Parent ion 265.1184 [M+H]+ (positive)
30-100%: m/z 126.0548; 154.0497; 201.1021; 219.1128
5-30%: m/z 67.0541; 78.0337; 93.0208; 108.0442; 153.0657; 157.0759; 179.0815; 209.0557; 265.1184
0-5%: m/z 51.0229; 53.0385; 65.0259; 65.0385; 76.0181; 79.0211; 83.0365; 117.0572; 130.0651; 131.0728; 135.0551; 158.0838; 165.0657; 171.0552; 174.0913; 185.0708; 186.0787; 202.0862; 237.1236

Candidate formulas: C13H16N2O4 (+0.4 ppm), C8H17ClN6O2 (+3.7 ppm), C14H12N6 (-4.6 ppm); 7 CHNOPSFCl formulas within 5 ppm
Formula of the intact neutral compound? C13H16N2O4
List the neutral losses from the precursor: CH2O2 (formic acid (or H2O + CO)) to 219.1128
In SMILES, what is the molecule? O=C(O)C(CC1CC1)NC(=O)c1cc(OC)ccn1
Instrument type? Orbitrap ID-X, MSn scans merged into one pseudo-MS2
Collision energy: NCE 20/30/40/60 merged
